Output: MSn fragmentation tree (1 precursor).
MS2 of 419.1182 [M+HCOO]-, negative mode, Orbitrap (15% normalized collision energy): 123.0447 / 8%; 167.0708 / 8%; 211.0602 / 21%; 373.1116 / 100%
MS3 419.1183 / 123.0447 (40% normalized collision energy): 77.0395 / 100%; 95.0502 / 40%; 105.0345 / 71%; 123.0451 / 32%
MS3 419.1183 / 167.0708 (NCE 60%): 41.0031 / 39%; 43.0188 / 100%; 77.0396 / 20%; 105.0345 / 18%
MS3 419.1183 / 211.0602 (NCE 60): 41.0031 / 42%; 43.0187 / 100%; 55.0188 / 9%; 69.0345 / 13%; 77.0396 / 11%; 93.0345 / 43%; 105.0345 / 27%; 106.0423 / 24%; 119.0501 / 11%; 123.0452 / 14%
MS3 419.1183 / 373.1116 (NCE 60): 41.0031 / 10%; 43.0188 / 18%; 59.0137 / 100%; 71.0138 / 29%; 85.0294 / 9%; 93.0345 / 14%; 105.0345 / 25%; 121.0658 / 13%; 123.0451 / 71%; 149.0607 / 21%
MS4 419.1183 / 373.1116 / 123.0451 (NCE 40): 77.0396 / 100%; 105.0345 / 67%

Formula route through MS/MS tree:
C17H23O12-, minus C10H16O10 gives C7H7O2-
C17H23O12-, minus C8H12O9 gives C9H11O3-
C17H23O12-, minus C7H12O7 gives C10H11O5-
C17H23O12-, minus CH2O2 gives C16H21O10-, minus C9H14O8 gives C7H7O2-
{"formula": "C16H22O10", "smiles": "O=C(O)C1=COC(OC2OC(CO)C(O)C(O)C2O)C2C(CO)=CCC12", "name": "Geniposidic acid"}
